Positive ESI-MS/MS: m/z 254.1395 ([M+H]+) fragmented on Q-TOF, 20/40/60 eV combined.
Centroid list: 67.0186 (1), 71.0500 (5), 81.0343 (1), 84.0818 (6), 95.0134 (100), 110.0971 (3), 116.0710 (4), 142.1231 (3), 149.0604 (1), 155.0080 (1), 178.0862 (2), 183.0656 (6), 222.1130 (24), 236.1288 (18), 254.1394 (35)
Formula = C13H19NO4
Smiles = COCC1CN(C(=O)c2ccoc2)CC(C)(C)O1
